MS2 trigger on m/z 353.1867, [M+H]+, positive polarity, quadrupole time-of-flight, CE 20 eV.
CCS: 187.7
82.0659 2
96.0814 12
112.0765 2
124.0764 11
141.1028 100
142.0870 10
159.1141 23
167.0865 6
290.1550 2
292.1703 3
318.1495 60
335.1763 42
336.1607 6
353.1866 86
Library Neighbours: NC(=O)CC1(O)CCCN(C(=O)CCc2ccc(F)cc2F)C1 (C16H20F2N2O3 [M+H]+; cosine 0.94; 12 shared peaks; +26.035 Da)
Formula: C21H24N2O3
Smiles: NC(=O)CC1(O)CCCN(C(=O)Cc2ccc(-c3ccccc3)cc2)C1
